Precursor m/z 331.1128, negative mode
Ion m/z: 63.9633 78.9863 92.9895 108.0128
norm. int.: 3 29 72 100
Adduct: [M-H]-
Neutral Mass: 332.1195
Formula: C17H20N2O3S
Fragments: 108.0128 C2H6NO2S-; 92.9895 CH3NO2S-; 78.9863 CH3O2S-
Rdbe: 9
Smiles: c1cc(C)cc(-c2ccc(CNC(=O)CS(=O)(=O)NC)cc2)c1
Name: N-({3'-methyl-[1,1'-biphenyl]-4-yl}methyl)-2-(methylsulfamoyl)acetamide
Instrument: Bruker timsTOF Pro 2
Collision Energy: 40 eV
Ccs: 189.6
